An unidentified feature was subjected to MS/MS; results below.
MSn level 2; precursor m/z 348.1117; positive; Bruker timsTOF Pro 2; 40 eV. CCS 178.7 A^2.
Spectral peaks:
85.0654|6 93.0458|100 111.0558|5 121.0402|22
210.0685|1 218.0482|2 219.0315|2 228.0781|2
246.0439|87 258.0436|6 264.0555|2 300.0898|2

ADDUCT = [M+H]+
FORMULA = C17H18ClN3O3
SMILES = Cc1cnc(C(=O)Nc2cc(Cl)ccc2OCC2CCOC2)cn1
